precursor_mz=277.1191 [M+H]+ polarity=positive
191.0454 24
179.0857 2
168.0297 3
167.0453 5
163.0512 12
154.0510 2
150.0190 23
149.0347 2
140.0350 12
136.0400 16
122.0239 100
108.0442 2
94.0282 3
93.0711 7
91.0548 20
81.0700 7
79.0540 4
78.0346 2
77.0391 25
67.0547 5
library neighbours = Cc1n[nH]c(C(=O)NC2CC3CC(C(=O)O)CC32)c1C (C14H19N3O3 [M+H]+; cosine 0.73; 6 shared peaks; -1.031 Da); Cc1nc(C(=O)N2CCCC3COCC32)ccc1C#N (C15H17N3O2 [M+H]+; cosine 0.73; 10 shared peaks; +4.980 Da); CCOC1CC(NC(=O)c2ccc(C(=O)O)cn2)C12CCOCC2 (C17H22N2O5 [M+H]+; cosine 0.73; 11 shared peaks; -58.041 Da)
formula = C14H16N2O4
groups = carboxylic acid, amide, pyridine
smiles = O1CC(NC(=O)c2ccc(C(=O)O)cn2)CC12CCC2
instrument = Bruker timsTOF Pro 2
collision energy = 40 eV
ccs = 163.7
